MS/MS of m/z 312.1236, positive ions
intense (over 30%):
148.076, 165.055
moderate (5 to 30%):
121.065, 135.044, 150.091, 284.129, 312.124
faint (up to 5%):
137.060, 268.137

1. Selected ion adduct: [M+H-NH3]+
2. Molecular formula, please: C18H20N2O4
3. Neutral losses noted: CO (carbon monoxide) to 284.129
4. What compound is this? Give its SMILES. COc1ccc(C)cc1NC(=O)COc1cc(C)ccc1C(N)=O
5. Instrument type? Bruker timsTOF Pro 2
6. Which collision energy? 20 eV
7. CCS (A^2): 169.8
